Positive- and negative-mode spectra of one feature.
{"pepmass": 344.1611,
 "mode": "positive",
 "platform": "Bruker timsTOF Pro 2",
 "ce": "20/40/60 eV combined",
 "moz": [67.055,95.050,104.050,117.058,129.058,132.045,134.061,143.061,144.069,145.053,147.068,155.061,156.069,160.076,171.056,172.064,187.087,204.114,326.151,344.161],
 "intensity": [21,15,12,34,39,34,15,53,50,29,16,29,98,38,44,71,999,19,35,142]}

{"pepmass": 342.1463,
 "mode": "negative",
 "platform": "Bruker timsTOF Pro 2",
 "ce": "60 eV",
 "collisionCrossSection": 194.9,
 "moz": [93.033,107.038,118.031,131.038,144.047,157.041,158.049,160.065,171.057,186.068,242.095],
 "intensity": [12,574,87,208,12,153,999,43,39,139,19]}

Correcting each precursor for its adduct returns 343.1538 from 344.1611 as [M+H]+; 343.1536 from 342.1463 as [M-H]-.
Assigned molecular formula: C18H21N3O4
Fragmentation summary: from the [M+H]+ precursor, 187.087 C11H11N2O+; 172.064 C10H8N2O+; 156.069 C10H8N2+; 144.069 C9H8N2+; 143.061 C9H7N2+
Inferred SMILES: COc1ccc(-n2ccc(CNC(=O)C3CCC(C(=O)O)C3)n2)cc1
